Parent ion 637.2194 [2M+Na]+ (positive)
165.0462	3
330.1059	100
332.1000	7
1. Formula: C15H18FN3OS
2. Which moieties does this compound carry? urea; benzene ring; thiazole; aryl fluoride
3. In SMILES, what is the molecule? Cc1nc(CN(C)C(=O)NC(C)c2ccc(F)cc2)cs1
4. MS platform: Bruker timsTOF Pro 2
5. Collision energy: 40 eV
6. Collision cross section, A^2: 232.2
